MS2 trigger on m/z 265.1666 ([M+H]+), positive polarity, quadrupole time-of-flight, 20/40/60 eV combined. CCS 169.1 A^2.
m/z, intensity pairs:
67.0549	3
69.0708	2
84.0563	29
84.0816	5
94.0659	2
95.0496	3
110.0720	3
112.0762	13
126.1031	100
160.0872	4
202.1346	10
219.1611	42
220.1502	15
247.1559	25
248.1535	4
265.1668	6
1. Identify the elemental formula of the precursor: C13H21N4O2+
2. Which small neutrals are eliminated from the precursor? H2O (water) to 247.1559
3. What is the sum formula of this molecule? C13H20N4O2
4. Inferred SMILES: C1CCCC(=O)NC1C(=O)Nc1cc(C(C)C)n[nH]1
5. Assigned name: 7-oxo-N-[3-(propan-2-yl)-1H-pyrazol-5-yl]azepane-2-carboxamide
